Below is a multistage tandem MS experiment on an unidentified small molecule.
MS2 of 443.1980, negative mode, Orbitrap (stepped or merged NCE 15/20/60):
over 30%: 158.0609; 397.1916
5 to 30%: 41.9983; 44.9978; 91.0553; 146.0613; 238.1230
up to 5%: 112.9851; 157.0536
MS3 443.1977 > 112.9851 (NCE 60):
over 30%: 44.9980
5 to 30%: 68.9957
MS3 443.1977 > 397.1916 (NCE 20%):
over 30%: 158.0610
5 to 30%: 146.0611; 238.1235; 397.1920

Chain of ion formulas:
C27H27N2O4- -(CH2O2)-> C26H25N2O2-
Q: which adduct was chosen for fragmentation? [M+HCOO]-. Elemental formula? C26H26N2O2. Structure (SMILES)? CC(NC(=O)C(Cc1ccccc1)Cc1ccccc1)c1ccc2c(c1)CC(=O)N2.
